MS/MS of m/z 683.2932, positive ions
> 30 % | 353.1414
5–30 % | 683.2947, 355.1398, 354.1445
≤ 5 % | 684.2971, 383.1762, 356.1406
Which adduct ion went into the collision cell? [2M+Na]+. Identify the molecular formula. C17H22N4OS. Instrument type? Bruker timsTOF Pro 2. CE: 20 eV. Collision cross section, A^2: 264.5.
